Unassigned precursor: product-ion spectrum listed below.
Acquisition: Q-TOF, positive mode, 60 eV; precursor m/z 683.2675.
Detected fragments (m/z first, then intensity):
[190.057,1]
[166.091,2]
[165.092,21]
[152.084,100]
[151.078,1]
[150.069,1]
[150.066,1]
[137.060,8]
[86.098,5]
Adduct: [2M+H]+
Formula: C16H23NO5S
Smiles: COc1cc(C)c(S(=O)(=O)CC(=O)NC2CCCC2)cc1OC
